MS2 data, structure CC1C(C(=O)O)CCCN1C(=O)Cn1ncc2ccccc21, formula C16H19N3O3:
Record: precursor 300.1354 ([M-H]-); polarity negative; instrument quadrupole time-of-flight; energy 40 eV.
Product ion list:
mz,intensity
77.0386,4
102.0351,38
116.0388,6
117.0464,12
129.0461,16
131.0618,100
142.0867,64
256.1456,6
Ion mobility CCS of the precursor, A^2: 181.3
